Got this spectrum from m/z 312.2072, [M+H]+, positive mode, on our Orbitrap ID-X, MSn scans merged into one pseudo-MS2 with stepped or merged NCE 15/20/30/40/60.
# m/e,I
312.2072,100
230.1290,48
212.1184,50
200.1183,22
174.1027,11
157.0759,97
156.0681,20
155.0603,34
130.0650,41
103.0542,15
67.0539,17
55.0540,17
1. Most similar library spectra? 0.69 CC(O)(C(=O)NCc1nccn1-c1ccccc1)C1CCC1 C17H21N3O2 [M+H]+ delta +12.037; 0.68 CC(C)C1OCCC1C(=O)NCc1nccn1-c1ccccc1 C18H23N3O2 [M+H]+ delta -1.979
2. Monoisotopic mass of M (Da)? 311.1998
3. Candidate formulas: C11H27ClFN7 (-0.4 ppm), C19H25N3O (+0.5 ppm), C16H26FN3O2 (-3.2 ppm), C14H25F4N3 (+4.7 ppm); 7 CHNOPSFCl formulas within 5 ppm
4. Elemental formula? C19H25N3O
5. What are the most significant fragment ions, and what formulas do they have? 230.1290 C13H16N3O+, 212.1184 C13H14N3+, 200.1183 C12H14N3+, 157.0759 C10H9N2+, 156.0681 C10H8N2+, 155.0603 C10H7N2+, 130.0650 C9H8N+, 67.0539 C5H7+
6. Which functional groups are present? secondary amine; benzene ring; imidazole
7. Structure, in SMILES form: c1ccc(-n2ccnc2)c(CNC2CCOC3(CCCC3)C2)c1
